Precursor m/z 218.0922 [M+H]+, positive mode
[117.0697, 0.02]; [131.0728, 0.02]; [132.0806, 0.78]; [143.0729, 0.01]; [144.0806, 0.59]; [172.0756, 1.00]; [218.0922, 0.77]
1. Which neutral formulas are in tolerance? C11H11N3O2 (-0.9 ppm), C8H15ClF3N (+1.9 ppm), C6H12ClN7 (+3.0 ppm)
2. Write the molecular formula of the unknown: C11H11N3O2
3. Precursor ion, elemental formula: C11H12N3O2+
4. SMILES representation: Cc1c(C(=O)O)nnn1-c1ccc(C)cc1
5. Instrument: Orbitrap ID-X
6. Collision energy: 20% (normalized)
